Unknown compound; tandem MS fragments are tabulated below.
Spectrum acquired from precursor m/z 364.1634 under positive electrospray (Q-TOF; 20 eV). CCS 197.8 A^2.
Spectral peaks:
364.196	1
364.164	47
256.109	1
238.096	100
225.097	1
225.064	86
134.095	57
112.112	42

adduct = [M+Na]+
formula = C19H23N3O3
smiles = Cc1nn(-c2ccccc2)cc1C(=O)N(C)C1(C(=O)O)CCCCC1
name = 1-(N-methyl-3-methyl-1-phenyl-1H-pyrazole-4-amido)cyclohexane-1-carboxylic acid
